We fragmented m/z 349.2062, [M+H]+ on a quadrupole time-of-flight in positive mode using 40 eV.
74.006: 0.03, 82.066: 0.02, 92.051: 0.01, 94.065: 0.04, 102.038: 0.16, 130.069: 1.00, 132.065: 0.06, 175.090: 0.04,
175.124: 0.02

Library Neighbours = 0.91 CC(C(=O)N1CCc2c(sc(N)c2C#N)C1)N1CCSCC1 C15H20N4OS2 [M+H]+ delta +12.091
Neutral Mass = 348.1984
Formula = C18H28N4OS
Fragments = 175.090 C7H15N2OS+; 130.069 C6H12NS+; 102.038 C4H8NS+; 94.065 C6H8N+
Smiles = C1CN(Cc2cccnc2)CCC1NC(=O)C(C)N1CCSCC1
